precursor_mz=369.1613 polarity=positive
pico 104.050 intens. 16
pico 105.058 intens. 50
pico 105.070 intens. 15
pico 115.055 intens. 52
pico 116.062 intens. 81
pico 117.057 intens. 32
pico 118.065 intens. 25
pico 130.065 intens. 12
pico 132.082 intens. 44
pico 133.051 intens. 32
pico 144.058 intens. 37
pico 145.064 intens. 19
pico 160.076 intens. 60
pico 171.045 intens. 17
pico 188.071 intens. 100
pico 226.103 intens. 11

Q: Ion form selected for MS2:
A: [M+H]+
Q: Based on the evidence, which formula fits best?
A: C21H21FN2O3
Q: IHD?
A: 12
Q: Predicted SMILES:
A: O=C1CCCc2cc(C(=O)N3CCOC(c4ccc(F)cc4)C3)ccc2N1
Q: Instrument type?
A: Bruker timsTOF Pro 2
Q: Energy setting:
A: 60 eV
Q: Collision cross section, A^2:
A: 286.3
